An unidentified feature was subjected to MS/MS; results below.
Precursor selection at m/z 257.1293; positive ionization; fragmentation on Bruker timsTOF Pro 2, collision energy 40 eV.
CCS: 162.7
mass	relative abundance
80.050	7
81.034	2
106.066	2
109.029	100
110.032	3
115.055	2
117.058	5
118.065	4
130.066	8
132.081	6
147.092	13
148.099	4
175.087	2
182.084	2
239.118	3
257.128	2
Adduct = [M+H]+
Neutral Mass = 256.1212
Precursor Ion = C15H17N2O2+
Formula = C15H16N2O2
Rdbe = 9
Smiles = Cc1ccoc1C(=O)N1CCCC1c1cccnc1
